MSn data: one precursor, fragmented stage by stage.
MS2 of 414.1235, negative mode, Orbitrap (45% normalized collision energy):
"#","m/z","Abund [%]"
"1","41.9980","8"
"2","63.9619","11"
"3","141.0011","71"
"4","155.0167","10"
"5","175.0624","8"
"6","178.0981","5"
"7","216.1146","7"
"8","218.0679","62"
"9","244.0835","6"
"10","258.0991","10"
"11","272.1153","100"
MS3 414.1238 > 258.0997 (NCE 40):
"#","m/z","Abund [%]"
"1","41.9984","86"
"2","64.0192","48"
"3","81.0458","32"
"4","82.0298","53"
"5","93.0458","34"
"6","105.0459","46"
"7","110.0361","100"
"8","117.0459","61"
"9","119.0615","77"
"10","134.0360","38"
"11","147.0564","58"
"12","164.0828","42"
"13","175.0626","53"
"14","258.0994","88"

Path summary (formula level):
C19H20N5O4S- -(C7H8O2S)-> C12H12N5O2-
Question: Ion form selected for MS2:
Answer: [M-H]-
Question: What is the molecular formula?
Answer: C19H21N5O4S
Question: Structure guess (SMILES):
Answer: CCC(CS(=O)(=O)c1ccccc1)NC(=O)c1cnn(-c2ccc(=O)[nH]n2)c1C
Question: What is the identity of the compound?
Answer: N-[1-(benzenesulfonyl)butan-2-yl]-5-methyl-1-(6-oxo-1,6-dihydropyridazin-3-yl)-1H-pyrazole-4-carboxamide
